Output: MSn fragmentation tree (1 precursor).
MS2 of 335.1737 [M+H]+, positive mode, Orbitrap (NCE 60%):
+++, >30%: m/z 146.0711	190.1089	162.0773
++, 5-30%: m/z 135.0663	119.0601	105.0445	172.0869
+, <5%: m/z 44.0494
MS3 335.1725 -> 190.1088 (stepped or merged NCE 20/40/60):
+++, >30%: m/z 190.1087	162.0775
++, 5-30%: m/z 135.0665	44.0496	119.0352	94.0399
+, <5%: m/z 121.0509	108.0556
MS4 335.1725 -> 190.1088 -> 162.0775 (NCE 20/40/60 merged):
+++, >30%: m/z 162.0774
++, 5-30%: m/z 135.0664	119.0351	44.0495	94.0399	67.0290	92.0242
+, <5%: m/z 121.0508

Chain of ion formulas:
C17H19N8+ -(C8H7N3)-> C9H12N5+ -(C2H4)-> C7H8N5+
1. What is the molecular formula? C17H18N8
2. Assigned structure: CCn1cnc2c(N3CCN(c4ncccc4C#N)CC3)ncnc21
